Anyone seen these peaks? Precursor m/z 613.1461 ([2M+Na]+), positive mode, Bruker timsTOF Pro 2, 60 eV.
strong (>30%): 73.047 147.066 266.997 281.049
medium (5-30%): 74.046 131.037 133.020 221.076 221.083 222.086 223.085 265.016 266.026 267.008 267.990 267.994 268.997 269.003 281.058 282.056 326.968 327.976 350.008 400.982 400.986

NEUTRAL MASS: 295.0779
FORMULA: C16H13N3OS
RDBE: 12
SMILES: CC(=O)Nc1ccc(-c2csc(-c3ccccn3)n2)cc1
